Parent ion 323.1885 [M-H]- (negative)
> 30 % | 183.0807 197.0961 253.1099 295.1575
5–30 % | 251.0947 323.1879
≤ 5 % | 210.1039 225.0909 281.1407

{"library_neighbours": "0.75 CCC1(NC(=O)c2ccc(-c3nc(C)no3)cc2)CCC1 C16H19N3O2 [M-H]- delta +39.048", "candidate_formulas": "C11H26ClFN8 (+1.5 ppm), C19H24N4O (+2.4 ppm), C9H22F2N10O (+3.6 ppm), C19H32S2 (+3.8 ppm), C13H26F2N4O3 (-4.7 ppm); 24 CHNOPSFCl formulas within 10 ppm", "formula": "C19H24N4O", "fragments": "295.1575 C17H19N4O-, 253.1099 C14H13N4O-, 197.0961 C14H13O-", "smiles": "CC(C)N(C(=O)c1ccc(-c2nc(C3CC3)n[nH]2)cc1)C1CCC1", "instrument": "Bruker timsTOF Pro 2", "collision_energy": "40 eV", "ccs": "194.0"}
